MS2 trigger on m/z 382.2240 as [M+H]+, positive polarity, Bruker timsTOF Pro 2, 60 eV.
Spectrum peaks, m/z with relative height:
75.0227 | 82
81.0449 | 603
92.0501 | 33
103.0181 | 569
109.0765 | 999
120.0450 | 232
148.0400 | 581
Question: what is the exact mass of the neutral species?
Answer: 381.2165
Question: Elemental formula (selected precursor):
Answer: C21H28N5O2+
Question: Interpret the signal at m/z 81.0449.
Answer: C4H5N2+
Question: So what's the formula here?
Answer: C21H27N5O2
Question: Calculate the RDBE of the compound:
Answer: 11
Question: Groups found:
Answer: amide; secondary amine; benzene ring; piperidine; imidazole
Question: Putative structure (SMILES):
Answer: CCn1ccnc1CN(C(=O)c1ccc(C(N)=O)cc1)C1CC12CCNCC2
